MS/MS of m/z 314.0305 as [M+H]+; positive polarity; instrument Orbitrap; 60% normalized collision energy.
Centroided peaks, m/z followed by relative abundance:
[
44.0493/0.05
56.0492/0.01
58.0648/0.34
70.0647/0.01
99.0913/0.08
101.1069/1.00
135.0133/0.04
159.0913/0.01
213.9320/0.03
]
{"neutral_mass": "313.0248", "precursor_ion": "C12H17BrN3S+", "fragments": "135.0133 C7H5NS+; 101.1069 C5H13N2+; 99.0913 C5H11N2+; 58.0648 C3H8N+; 44.0493 C2H6N+", "formula": "C12H16BrN3S", "rdbe": "6", "groups": "tertiary amine, aniline nitrogen, benzene ring, piperazine, aryl bromide", "smiles": "CN1CCN(C(=S)Nc2ccc(Br)cc2)CC1"}
